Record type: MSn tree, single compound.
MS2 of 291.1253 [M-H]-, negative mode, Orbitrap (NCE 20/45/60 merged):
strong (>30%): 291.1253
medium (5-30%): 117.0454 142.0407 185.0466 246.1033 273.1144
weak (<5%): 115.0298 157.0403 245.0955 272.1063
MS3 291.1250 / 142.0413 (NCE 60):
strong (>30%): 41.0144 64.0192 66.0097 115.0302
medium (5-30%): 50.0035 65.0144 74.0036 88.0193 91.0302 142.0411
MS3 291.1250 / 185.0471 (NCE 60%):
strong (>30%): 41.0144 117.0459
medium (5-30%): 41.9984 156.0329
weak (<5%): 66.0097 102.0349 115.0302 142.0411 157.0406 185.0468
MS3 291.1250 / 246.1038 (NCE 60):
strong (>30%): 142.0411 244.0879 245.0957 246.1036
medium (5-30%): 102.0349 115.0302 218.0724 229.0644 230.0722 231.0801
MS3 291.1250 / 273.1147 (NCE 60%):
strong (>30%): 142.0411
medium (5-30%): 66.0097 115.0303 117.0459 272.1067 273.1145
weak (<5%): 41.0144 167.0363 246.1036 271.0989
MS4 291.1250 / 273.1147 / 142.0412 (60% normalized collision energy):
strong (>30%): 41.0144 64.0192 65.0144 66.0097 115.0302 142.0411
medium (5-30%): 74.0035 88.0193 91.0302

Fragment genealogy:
C17H15N4O-, minus C9H11NO gives C8H4N3-
C17H15N4O-, minus C8H10 gives C9H5N4O-
C17H15N4O-, minus CH3NO gives C16H12N3-
C17H15N4O-, minus H2O gives C17H13N4-, minus C9H9N gives C8H4N3-
1. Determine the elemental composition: C17H16N4O
2. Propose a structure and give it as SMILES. Cc1cc(C)cc(C(=O)Nc2ccccc2-c2ncn[nH]2)c1
